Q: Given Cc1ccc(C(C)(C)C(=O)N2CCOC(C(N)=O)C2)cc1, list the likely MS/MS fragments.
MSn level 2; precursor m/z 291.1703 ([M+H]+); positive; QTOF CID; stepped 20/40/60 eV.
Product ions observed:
strong (>30%): 105.0702 133.1017 [C10H13+]
medium (5-30%): 93.0701 [C7H9+] 131.0821 [C5H11N2O2+]
weak (<5%): 77.0386 [C6H5+] 79.0542 [C6H7+] 86.0600 [C4H8NO+] 91.0543 [C7H7+] 103.0545 291.1702 [C16H23N2O3+]
Collision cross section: 164.2
